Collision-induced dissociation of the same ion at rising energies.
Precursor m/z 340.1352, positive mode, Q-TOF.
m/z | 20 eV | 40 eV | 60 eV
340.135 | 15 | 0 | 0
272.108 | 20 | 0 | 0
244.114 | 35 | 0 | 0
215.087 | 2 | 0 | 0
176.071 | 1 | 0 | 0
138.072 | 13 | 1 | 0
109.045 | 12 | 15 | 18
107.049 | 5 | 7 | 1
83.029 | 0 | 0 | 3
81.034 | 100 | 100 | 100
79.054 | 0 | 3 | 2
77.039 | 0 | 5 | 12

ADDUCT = [M+H]+
FRAGMENTS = 272.108 C16H15FNO2+, 244.114 C15H15FNO+, 138.072 C8H9FN+, 109.045 C7H6F+, 81.034 C5H5O+, 77.039 C6H5+
FORMULA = C20H18FNO3
SMILES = O=C(COc1ccccc1)N(Cc1ccco1)Cc1ccccc1F
NAME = N-[(2-fluorophenyl)methyl]-N-[(furan-2-yl)methyl]-2-phenoxyacetamide
